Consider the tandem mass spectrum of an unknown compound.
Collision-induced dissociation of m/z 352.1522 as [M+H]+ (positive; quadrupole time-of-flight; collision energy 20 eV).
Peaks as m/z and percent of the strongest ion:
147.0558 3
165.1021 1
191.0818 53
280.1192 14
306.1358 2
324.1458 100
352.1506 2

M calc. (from [M+H]+): 352.1522 - 1.0073 = 351.1449 Da
Accurate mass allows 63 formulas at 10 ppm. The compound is C17H17N7O2 (+1.6 ppm, 13 rings plus double bonds).
The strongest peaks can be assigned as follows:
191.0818 C10H11N2O2+, loss of C7H7N5
147.0558 C8H7N2O+, loss of C9H11N5O
Fragment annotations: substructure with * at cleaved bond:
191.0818 *C(=O)c1ccc(N2CCOCC2)nc1
Assigned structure O=C(Nc1cccc(-n2cnnn2)c1)c1ccc(N2CCOCC2)nc1; molecular formula C17H17N7O2.
